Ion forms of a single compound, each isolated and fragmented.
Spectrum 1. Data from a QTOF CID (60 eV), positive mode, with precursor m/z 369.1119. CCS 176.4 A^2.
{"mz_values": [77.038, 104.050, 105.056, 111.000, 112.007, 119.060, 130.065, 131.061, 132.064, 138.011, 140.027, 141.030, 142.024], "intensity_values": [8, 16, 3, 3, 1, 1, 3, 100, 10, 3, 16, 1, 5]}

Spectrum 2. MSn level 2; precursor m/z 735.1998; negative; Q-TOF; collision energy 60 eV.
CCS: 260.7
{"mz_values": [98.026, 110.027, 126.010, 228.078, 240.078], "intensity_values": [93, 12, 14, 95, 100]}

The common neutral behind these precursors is 368.1046 from 369.1119 as [M+H]+, 368.1035 from 735.1998 as [2M-H]-.
- What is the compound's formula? C19H17ClN4O2
- Fragment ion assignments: from the [2M-H]- precursor, 240.078 C13H10N3O2-, 228.078 C12H10N3O2-, 126.010 C6H5ClN-, 98.026 C4H4NO2-
- Structure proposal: c1(CNC(=O)C2CC(=O)N(c3ccc(Cl)cc3)C2)nc2ccccc2[nH]1
